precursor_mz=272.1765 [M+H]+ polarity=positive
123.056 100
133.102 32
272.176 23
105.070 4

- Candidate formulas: C16H21N3O (+2.8 ppm), C14H26NO2P (-3.3 ppm), C15H26ClNO (-3.9 ppm); 9 CHNOPSFCl formulas within 10 ppm
- What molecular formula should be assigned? C16H21N3O
- formula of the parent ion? C16H22N3O+
- Assigned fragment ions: 133.102 C10H13+; 123.056 C6H7N2O+; 105.070 C8H9+
- Which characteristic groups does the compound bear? amide, benzene ring, pyrazole
- Translate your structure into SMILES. CCc1ccc(CCNC(=O)c2cc(C)n(C)n2)cc1
- Instrument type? Bruker timsTOF Pro 2
- CE: 20 eV
